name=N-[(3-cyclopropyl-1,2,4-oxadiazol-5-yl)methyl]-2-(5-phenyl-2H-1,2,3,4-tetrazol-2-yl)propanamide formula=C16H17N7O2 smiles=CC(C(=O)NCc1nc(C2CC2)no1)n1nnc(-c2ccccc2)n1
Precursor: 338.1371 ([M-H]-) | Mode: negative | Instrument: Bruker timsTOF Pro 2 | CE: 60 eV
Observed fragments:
Mass|Int.|Ion
117.047|100|
89.040|50|
145.051|6|C7H5N4-
97.005|4|
136.052|2|C6H6N3O-
